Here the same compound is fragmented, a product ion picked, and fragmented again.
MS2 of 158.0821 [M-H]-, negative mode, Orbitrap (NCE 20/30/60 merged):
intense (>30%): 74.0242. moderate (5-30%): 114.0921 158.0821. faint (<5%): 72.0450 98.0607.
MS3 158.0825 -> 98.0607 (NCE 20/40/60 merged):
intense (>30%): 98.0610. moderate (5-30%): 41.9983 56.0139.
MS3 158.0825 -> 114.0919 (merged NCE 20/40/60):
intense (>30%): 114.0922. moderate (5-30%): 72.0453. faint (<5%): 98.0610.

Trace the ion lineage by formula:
C7H12NO3- -(C2H4O2)-> C5H8NO-
C7H12NO3- -(CO2)-> C6H12NO-
Molecular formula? C7H13NO3. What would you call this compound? N-Isovaleroylglycine. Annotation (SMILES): CC(C)CC(=O)NCC(=O)O. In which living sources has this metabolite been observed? Homo sapiens.
